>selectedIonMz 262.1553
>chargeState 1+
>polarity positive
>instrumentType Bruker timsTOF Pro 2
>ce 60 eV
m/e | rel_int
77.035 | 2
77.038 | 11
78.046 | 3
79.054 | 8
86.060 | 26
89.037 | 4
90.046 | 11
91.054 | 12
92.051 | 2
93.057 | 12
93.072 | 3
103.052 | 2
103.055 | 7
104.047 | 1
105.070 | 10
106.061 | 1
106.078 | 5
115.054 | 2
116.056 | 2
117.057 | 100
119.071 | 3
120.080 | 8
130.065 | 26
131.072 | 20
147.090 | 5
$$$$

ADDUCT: [M+H]+
FORMULA: C14H19N3O2
PRECURSOR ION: C14H20N3O2+
FRAGMENTS: 131.072 C9H9N+; 130.065 C9H8N+; 117.057 C8H7N+; 91.054 C7H7+; 86.060 C4H8NO+
DIAGNOSTIC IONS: 91.054 = benzyl/tropylium; 77.038 = phenyl
RDBE: 7
SMILES: O=C(NCc1ccc2c(c1)CNC2)C1COCCN1
